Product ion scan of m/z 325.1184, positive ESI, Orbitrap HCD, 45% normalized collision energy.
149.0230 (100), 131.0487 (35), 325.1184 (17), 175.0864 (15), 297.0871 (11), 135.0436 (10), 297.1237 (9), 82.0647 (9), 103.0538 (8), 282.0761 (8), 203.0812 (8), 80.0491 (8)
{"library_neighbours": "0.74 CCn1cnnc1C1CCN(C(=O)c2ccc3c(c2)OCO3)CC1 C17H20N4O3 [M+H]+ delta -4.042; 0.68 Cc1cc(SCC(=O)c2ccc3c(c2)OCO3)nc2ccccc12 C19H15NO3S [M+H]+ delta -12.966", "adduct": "[M+H]+", "candidate_formulas": "C18H16N2O4 (+0.4 ppm), C11H21F4O4P (-0.7 ppm), C10H17F5N2O4 (+0.8 ppm), C7H19ClF2N6O4 (-4.1 ppm); 31 CHNOPSFCl formulas within 5 ppm", "formula": "C18H16N2O4", "fragments": "297.1237 C17H17N2O3+, 297.0871 C16H13N2O4+, 282.0761 C16H12NO4+, 203.0812 C11H11N2O2+, 175.0864 C10H11N2O+, 82.0647 C5H8N+", "smiles": "N#Cc1c(N2CCCCC2)cc(-c2ccc3c(c2)OCO3)oc1=O"}
